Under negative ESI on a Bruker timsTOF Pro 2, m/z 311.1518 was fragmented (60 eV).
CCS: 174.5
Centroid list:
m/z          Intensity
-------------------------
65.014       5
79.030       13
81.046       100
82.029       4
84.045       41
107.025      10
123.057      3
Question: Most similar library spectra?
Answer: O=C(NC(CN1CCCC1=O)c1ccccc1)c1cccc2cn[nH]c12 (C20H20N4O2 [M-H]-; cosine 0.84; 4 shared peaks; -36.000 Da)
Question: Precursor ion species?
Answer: [M-H]-
Question: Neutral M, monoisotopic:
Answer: 312.1586
Question: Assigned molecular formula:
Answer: C17H20N4O2
Question: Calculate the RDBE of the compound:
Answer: 10
Question: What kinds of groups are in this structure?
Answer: amide; lactam; benzene ring; pyrazole
Question: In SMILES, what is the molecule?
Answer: O=C(Cc1ccn[nH]1)NC(CN1CCCC1=O)c1ccccc1
